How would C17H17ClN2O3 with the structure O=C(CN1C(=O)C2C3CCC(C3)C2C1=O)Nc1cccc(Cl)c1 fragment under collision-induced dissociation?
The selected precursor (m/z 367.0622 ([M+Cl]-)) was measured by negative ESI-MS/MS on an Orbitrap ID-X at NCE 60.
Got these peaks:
164.0707	100
178.0863	20
331.0846	26	C17H16ClN2O3-
